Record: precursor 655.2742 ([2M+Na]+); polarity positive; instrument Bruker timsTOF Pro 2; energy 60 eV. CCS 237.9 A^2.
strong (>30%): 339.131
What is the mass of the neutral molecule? 316.1423. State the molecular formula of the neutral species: C17H20N2O4.
